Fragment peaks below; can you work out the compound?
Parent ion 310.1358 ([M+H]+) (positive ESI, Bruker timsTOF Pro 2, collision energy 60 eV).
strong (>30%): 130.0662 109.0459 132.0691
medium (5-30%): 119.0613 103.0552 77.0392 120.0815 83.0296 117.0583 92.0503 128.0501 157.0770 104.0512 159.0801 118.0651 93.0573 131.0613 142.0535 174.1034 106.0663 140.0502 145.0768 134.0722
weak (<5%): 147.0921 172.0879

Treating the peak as [M+H]+ leaves a neutral of 310.1358 - 1.0073 = 309.1285 Da.
Elemental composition C18H16FN3O (+2.5 ppm, RDBE 12), picked from 32 formulas within 10 ppm.
Main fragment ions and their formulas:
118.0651 C8H8N+, loss of C10H9FN2O
109.0459 C7H6F+, loss of C11H11N3O; fluorobenzyl
Rough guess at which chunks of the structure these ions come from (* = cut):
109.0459 *Cc1cccc(F)c1
So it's Cc1cnn(-c2ccccc2)c1NC(=O)Cc1cccc(F)c1, which fits C18H16FN3O.
